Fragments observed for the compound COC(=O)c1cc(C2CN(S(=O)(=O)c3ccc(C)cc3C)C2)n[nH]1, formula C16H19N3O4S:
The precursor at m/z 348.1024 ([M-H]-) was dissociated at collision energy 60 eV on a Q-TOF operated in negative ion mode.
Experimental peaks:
- large [above 30% of base peak]: 78.974; 105.071; 121.065; 151.051; 163.040; 184.045
- medium [5-30%]: 63.963; 77.966; 79.982; 91.020; 93.046; 120.081; 121.040; 123.027; 130.066; 139.052; 151.022; 169.033; 178.062
- small [below 5%]: 144.082
CCS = 180.2
